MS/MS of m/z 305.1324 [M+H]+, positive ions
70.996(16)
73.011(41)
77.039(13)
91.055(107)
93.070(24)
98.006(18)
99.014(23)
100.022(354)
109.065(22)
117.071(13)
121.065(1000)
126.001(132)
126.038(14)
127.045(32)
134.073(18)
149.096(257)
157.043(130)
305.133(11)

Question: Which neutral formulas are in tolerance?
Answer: C16H20N2O2S (+1.9 ppm), C9H23ClFN4O2P (+6.6 ppm), C9H17FN8OS (+7.0 ppm), C17H21O3P (+7.5 ppm); 42 CHNOPSFCl formulas within 10 ppm
Question: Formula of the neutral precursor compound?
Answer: C16H20N2O2S
Question: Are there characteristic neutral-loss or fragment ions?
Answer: 121.065 = methoxybenzyl; 91.055 = benzyl/tropylium
Question: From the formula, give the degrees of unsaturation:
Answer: 8
Question: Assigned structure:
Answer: COc1ccc(CC(C)N(C)C(=O)c2scnc2C)cc1
Question: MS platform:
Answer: Bruker timsTOF Pro 2
Question: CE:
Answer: 40 eV
Question: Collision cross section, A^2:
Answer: 170.0
